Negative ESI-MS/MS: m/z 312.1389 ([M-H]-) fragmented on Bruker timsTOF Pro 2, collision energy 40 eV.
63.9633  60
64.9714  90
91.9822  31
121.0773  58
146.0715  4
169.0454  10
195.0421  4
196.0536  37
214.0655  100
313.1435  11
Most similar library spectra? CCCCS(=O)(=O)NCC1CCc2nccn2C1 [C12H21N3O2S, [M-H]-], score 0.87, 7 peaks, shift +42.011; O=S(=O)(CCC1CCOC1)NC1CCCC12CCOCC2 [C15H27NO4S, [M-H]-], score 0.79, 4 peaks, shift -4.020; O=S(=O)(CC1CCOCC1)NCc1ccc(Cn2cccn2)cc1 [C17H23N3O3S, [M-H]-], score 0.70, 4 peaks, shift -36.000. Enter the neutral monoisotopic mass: 313.1460. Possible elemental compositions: C14H23N3O3S (+0.5 ppm), C22H19NO (-1.6 ppm), C14H21ClFN5 (-2.5 ppm), C11H24FN3O4S (-3.1 ppm); 33 CHNOPSFCl formulas within 10 ppm. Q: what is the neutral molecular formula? C14H23N3O3S. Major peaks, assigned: 214.0655 C8H12N3O2S-, 196.0536 C8H10N3OS-, 121.0773 C7H9N2-, 91.9822 CH2NO2S-, 64.9714 HO2S-, 63.9633 O2S-. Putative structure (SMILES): O=S(=O)(CCC1CCCO1)NCC1CCc2nccn2C1.
